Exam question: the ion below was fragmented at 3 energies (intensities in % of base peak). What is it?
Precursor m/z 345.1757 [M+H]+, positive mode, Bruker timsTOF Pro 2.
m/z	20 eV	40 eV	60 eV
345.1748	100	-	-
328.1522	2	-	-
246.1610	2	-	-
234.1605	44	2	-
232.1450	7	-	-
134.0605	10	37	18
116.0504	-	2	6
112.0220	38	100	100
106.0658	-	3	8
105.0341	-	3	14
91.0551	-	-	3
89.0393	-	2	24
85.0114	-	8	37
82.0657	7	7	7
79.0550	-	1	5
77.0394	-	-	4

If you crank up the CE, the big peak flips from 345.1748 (C18H25N4OS+) to 112.0220 (C5H6NS+).
{"fragments": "234.1605 C13H20N3O+, 134.0605 C8H8NO+, 112.0220 C5H6NS+, 105.0341 C7H5O+, 89.0393 C7H5+", "formula": "C18H24N4OS", "smiles": "Cc1ncsc1CN(CC1CCNC1)C(=O)c1ccc(CN)cc1"}
